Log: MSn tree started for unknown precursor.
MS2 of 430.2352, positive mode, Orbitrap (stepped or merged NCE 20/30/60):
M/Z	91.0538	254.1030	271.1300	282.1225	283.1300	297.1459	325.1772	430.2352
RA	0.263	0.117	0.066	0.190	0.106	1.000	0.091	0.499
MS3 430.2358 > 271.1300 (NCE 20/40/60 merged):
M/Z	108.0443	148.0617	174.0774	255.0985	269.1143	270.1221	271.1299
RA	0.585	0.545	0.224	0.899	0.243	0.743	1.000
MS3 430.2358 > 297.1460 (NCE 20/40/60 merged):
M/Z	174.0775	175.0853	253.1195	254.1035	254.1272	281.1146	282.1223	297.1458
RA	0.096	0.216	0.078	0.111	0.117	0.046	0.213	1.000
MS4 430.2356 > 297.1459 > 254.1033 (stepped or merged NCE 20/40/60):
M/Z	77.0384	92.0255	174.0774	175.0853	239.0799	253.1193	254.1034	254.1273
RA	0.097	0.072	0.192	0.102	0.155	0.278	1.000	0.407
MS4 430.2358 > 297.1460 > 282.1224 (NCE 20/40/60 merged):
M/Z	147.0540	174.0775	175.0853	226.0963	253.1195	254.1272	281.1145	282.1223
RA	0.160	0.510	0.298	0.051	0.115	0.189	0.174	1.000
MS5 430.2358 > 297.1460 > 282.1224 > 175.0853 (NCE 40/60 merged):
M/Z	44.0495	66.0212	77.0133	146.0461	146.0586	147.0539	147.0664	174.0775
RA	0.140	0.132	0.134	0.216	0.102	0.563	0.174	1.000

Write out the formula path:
C24H28N7O+ -(C11H13N)-> C13H15N6O+
C24H28N7O+ -(C9H11N)-> C15H17N6O+ -(C2H5N)-> C13H12N5O+
C24H28N7O+ -(C9H11N)-> C15H17N6O+ -(CH3)-> C14H14N6O+ -(C6H5NO)-> C8H9N5+
adduct	[M+H]+
formula	C24H27N7O
smiles	COc1ccc(Nc2nc(N3CCN(Cc4ccccc4)CC3)nc3c2cnn3C)cc1
